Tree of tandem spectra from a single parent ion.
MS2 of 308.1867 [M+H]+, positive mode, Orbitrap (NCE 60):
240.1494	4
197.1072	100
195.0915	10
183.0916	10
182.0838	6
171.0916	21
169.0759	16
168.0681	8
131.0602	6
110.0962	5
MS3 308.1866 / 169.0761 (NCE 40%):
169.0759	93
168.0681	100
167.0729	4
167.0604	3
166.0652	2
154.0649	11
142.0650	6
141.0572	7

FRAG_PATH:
C18H22N5+, minus C7H13N3 gives C11H9N2+
FORMULA: C18H21N5
SMILES: c1cnc2nc(C3CCN(CCn4cccn4)CC3)ccc2c1
